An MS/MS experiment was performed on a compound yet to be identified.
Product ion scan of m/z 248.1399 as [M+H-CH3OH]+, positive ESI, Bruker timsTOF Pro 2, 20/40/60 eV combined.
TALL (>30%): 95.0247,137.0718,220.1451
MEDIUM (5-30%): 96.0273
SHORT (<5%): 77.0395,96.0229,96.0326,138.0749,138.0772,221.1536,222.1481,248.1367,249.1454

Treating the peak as [M+H-CH3OH]+ leaves a neutral of 248.1399 + 31.0189 = 279.1588 Da.
10 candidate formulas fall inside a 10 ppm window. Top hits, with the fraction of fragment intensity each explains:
C14H21N3O3 +2.0 ppm, 94%
C12H26NO4P -4.0 ppm, 93%
C13H26ClNO3 -4.6 ppm, 92%
C8H22N7O2P +5.7 ppm, 94%
Tied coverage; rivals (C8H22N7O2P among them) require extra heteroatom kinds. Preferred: C14H21N3O3, +2.0 ppm, RDBE 6.
Reading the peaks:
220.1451 C12H18N3O+, loss of carbon monoxide (CO)
137.0718 C7H9N2O+, loss of C6H9NO
95.0247 C4H3N2O+, loss of C9H15NO
Which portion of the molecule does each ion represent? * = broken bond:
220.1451 *C1CCCCN1C(=O)c1ccn(C(C)C)n1
137.0718 *C(=O)c1ccn(C(C)C)n1
95.0247 *C(=O)c1ccn(*)n1
Answer: C14H21N3O3, COC(=O)C1CCCCN1C(=O)c1ccn(C(C)C)n1
